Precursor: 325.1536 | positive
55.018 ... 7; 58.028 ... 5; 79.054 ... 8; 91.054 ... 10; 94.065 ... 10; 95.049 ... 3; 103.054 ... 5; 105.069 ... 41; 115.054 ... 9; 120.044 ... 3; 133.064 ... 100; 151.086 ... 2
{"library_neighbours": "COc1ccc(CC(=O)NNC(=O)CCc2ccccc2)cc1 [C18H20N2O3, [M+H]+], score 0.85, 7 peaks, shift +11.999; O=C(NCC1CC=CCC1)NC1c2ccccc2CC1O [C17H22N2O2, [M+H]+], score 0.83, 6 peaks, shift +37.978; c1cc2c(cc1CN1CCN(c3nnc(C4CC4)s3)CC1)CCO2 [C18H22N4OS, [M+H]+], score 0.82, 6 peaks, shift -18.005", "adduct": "[M+H]+", "formula": "C19H20N2O3", "fragments": "133.064 C9H9O+; 105.069 C8H9+; 91.054 C7H7+", "groups": "amide, benzene ring", "smiles": "CNC(=O)c1cccc(NC(=O)CC2OCCc3ccccc32)c1", "instrument": "Orbitrap ID-X", "collision_energy": "NCE 60%"}
